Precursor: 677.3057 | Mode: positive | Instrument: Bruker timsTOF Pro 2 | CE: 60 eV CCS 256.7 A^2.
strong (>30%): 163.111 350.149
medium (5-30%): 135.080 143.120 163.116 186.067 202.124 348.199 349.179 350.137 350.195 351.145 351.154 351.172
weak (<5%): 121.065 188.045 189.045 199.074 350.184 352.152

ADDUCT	[2M+Na]+
FORMULA	C18H21N3O3
SMILES	COc1ccc(C(NC(=O)c2ccc(C(N)=O)cn2)C(C)C)cc1
